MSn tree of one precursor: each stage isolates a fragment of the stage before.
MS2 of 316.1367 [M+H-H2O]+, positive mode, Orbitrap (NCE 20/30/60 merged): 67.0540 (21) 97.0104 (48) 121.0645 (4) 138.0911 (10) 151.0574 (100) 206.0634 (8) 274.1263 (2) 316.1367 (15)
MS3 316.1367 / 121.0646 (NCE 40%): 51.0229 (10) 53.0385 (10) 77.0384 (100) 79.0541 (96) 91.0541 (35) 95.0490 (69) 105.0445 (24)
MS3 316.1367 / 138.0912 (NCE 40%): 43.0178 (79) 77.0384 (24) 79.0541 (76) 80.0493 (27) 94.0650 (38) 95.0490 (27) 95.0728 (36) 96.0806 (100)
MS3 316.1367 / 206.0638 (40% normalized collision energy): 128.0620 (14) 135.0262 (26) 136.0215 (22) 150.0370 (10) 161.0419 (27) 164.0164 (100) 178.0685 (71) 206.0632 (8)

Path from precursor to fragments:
C18H22NO2S+, minus C10H13NOS gives C8H9O+
C18H22NO2S+, minus C10H10OS gives C8H12NO+
C18H22NO2S+, minus C7H10O gives C11H12NOS+
Composition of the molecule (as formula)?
C18H23NO3S
Name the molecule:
N-(2-(2,5-dimethylfuran-3-yl)-2-hydroxyethyl)-1-(thiophen-2-yl)cyclopentane-1-carboxamide
SMILES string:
Cc1cc(C(O)CNC(=O)C2(c3cccs3)CCCC2)c(C)o1
